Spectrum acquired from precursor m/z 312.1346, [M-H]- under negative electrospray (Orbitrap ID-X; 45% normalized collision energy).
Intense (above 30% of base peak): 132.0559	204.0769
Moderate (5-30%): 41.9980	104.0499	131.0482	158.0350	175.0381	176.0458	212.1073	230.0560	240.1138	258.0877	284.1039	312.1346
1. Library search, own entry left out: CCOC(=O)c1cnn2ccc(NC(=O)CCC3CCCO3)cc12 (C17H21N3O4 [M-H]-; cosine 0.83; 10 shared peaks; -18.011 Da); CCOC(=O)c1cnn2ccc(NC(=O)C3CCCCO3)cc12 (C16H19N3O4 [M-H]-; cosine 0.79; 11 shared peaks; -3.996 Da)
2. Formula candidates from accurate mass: C9H23N5O5S (-0.4 ppm), C17H19N3O3 (-2.4 ppm), C10H16FN9O2 (+2.5 ppm), C10H24FN5OS2 (+4.0 ppm), C11H24ClN3O5 (+4.6 ppm); 17 CHNOPSFCl formulas within 5 ppm
3. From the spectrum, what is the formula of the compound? C17H19N3O3
4. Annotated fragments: 258.0877 C13H12N3O3-; 230.0560 C11H8N3O3-; 204.0769 C10H10N3O2-; 176.0458 C8H6N3O2-; 175.0381 C8H5N3O2-; 132.0559 C7H6N3-; 131.0482 C7H5N3-; 41.9980 CNO-
5. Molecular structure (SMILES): CCOC(=O)c1cnn2ccc(NC(=O)C3CC=CCC3)cc12
